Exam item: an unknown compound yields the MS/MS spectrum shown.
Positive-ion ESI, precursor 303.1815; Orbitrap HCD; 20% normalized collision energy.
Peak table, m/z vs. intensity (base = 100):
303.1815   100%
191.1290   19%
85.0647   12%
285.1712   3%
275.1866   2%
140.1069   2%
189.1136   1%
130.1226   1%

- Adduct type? [M+H]+
- Determine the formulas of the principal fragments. 191.1290 C10H15N4+, 85.0647 C5H9O+
- Which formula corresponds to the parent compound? C16H22N4O2
- Ring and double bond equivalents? 8
- Which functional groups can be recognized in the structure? amide, pyrrolidine, pyrimidine
- Structure, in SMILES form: N1(C(=O)C2CCCCO2)CC2CN(c3ncccn3)CC2C1
- What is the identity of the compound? 2-[5-(oxane-2-carbonyl)-octahydropyrrolo[3,4-c]pyrrol-2-yl]pyrimidine
